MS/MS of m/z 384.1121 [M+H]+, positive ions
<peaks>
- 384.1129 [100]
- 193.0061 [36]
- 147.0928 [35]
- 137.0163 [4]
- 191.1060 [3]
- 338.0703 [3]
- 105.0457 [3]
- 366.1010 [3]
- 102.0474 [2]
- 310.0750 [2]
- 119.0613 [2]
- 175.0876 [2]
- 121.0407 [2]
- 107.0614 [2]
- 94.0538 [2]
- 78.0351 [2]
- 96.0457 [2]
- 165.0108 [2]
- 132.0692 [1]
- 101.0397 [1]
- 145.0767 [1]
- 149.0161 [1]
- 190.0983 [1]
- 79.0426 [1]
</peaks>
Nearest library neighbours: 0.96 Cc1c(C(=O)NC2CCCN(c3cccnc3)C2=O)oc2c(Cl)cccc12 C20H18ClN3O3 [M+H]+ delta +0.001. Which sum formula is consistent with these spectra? C20H18ClN3O3. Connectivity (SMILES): Cc1c(C(=O)NC2CCCN(c3cccnc3)C2=O)oc2ccc(Cl)cc12. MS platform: Bruker timsTOF Pro 2. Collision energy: 20/40/60 eV combined. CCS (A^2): 199.5.
